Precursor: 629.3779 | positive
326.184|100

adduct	[2M+Na]+
neutral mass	303.1947
formula	C17H25N3O2
fragments	326.184 C17H25N3NaO2+
instrument	Bruker timsTOF Pro 2
collision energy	60 eV
ccs	266.7
